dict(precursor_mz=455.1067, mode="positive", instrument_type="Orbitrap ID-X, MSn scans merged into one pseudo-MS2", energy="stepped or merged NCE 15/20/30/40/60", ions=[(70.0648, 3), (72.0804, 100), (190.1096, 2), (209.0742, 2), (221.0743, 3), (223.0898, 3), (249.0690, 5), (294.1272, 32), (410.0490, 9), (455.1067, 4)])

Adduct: [M+H]+
Formula: C20H24Cl2N4O2S
Smiles: S(CC(=O)Nc1ccc(Cl)c(Cl)c1)c1nc(=O)n(CCN(C)C)c2c1CCCC2
